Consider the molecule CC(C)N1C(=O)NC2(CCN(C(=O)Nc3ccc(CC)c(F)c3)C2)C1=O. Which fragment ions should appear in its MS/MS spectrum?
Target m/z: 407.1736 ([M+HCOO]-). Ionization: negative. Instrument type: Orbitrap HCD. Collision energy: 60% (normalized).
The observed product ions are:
- <5%: 166.0741 [C8H10N2O2-], 154.0615 [C6H8N3O2-], 153.1028 [C8H13N2O-], 111.0559 [C5H7N2O-]
- 5-30%: 41.9981 [CNO-]
- >30%: 196.1084 [C9H14N3O2-], 153.0663 [C7H9N2O2-]
